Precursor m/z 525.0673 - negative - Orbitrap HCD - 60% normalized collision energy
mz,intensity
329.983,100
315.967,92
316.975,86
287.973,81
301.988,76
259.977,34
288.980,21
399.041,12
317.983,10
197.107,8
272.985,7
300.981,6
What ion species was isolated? [M+Cl]-
Formulas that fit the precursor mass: C24H19ClN6O2S (+0.1 ppm), C20H21ClF6O5 (-0.6 ppm), C23H21Cl2FN4O3 (+0.9 ppm), C16H31ClF3O5PS2 (-2.5 ppm), C24H21ClF6S (+4.6 ppm); 258 CHNOPSFCl formulas within 5 ppm
Which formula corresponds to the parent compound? C23H21Cl2FN4O3
Elemental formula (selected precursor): C23H21Cl3FN4O3-
Annotate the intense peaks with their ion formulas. 399.041 C19H13Cl2N4O2-, 329.983 C15H6Cl2N3O2-, 315.967 C14H4Cl2N3O2-
Identify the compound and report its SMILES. C=CC(=O)N1CCC(Oc2cc3c(Nc4ccc(Cl)c(Cl)c4F)ncnc3cc2OC)CC1
Compound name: Poziotinib
